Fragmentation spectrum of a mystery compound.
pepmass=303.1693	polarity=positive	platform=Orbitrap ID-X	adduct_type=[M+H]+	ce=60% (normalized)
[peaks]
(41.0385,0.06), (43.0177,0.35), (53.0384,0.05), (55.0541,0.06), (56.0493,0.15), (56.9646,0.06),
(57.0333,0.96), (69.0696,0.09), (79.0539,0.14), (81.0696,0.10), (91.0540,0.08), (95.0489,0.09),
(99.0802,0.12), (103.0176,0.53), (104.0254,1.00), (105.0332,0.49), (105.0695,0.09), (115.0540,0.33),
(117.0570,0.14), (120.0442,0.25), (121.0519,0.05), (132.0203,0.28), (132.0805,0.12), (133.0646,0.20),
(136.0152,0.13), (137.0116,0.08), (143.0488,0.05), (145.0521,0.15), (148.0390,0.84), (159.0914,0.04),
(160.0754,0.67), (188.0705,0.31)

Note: [M+H]+ assumed; M = 303.1693 - 1.0073 = 302.1620 Da.
Filtering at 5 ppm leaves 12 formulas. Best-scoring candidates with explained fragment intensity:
C11H23N6O2P 0.0 ppm, 59%
C10H19FN8O2 +1.7 ppm, 66%
C17H22N2O3 -3.4 ppm, 98%
C15H21F3N2O +4.7 ppm, 57%
Formula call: C17H22N2O3 | -3.4 ppm | RDBE 8
Taking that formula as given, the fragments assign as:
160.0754 C10H10NO+, loss of C7H13NO2
148.0390 C8H6NO2+, loss of C9H17NO
105.0332 C7H5O+, loss of C10H18N2O2; benzoyl
104.0254 C7H4O+, loss of C10H19N2O2
103.0176 C7H3O+, loss of C10H20N2O2
57.0333 C3H5O+, loss of C14H18N2O2
43.0177 C2H3O+, loss of C15H20N2O2
Each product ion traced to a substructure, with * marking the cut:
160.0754 *c1ccc(C(=O)NC2CC2)cc1
This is N1-cyclopropyl-N4-(3-methyloxan-3-yl)benzene-1,4-dicarboxamide (C17H22N2O3): CC1(NC(=O)c2ccc(C(=O)NC3CC3)cc2)CCCOC1
